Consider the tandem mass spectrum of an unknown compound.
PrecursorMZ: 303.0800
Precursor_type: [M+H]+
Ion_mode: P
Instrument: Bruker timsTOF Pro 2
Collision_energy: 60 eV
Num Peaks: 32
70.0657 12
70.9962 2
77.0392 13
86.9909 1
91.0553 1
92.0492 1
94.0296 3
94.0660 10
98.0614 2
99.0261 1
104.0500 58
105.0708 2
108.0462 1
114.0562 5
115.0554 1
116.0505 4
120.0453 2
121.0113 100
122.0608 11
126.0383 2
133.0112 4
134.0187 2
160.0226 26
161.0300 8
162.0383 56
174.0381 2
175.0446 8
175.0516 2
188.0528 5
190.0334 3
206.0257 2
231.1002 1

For [M+H]+ the neutral molecule weighs 303.0800 - 1.0073 = 302.0727.
Tolerance 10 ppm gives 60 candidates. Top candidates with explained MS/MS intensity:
C15H14N2O3S +0.7 ppm, 97%
C12H15FN2O4S -3.1 ppm, 97%
C10H15ClN6OS +3.5 ppm, 94%
C9H15N6O2PS +4.1 ppm, 95%
C8H11FN8O2S +5.8 ppm, 98%
Result: C15H14N2O3S (+0.7 ppm, RDBE 10). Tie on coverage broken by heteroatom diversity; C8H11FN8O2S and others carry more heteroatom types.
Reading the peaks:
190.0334 C10H8NOS+, loss of C5H7NO2
162.0383 C9H8NS+, loss of C6H7NO3
161.0300 C9H7NS+, loss of C6H8NO3
160.0226 C9H6NS+, loss of C6H9NO3
114.0562 C5H8NO2+, loss of C10H7NOS
77.0392 C6H5+, loss of C9H10N2O3S; phenyl
70.0657 C4H8N+, loss of C11H7NO3S; pyrrolinium (proline/pyrrolidine immonium)
Observed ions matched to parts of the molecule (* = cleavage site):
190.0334 *C(=O)c1cnc(-c2ccccc2)s1
162.0383 *c1cnc(-c2ccccc2)s1
161.0300 *c1cnc(-c2ccccc2)s1
160.0226 *c1cnc(-c2ccccc2)s1
Spectrum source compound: O=C(O)C1CCCN1C(=O)c1cnc(-c2ccccc2)s1, C15H14N2O3S.
